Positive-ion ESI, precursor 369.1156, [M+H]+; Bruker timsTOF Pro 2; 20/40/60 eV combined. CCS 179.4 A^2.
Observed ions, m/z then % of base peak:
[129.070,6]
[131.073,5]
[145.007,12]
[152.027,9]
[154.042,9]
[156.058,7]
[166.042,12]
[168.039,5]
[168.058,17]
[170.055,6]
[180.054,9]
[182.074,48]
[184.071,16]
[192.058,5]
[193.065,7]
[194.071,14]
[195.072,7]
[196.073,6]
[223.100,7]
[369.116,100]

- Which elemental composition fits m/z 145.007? C4H5N2O2S+
- What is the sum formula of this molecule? C16H21ClN4O2S
- What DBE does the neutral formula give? 8
- What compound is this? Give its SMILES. Cc1c(Cl)cccc1N1CCCN(S(=O)(=O)c2ccnn2C)CC1
